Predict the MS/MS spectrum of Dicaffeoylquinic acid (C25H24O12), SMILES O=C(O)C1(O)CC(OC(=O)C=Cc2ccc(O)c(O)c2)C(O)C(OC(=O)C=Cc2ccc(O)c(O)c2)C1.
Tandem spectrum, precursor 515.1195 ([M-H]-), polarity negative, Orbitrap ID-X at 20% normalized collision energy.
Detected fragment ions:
Peak m/z:
179.034 191.055 353.087
relative abundance:
67 95 999
